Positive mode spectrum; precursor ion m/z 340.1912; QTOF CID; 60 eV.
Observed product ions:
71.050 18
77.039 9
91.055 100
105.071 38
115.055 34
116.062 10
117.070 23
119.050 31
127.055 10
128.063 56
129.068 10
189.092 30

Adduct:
[M+H]+
Molecular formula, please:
C21H25NO3
Tentative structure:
CC(C)c1ccc(O)c(NC(=O)c2cccc(C3CCCOC3)c2)c1
